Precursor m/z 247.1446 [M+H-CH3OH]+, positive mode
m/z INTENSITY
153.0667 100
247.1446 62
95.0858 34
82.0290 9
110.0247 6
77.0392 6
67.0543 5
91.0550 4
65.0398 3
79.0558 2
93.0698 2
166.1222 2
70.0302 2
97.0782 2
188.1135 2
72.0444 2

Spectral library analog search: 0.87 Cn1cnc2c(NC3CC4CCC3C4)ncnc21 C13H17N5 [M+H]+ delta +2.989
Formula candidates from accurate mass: C15H22N2O3 (+1.8 ppm), C13H27O4P (-4.2 ppm), C10H23ClN6O (+4.9 ppm); 12 CHNOPSFCl formulas within 10 ppm
From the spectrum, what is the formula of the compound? C15H22N2O3
Neutral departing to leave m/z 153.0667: C7H10
Total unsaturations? 6
What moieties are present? amide; methoxy
Inferred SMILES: COCCN(CC1CC=CCC1)C(=O)c1cc(C)no1
Instrument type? Bruker timsTOF Pro 2
CE: stepped 20/40/60 eV
CCS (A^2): 156.7
